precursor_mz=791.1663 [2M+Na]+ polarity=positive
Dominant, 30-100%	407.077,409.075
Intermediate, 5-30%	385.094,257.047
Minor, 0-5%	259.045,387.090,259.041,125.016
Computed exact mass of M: 384.0877
Predicted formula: C20H17ClN2O4
Substructure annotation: amide, phenol, methoxy, benzene ring, pyridine, aryl chloride
Structural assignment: COc1ccc(C(=O)Nc2ccc(=O)n(Cc3ccccc3Cl)c2)c(O)c1
Instrument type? Bruker timsTOF Pro 2
CE: 20/40/60 eV combined
Collision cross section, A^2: 275.0
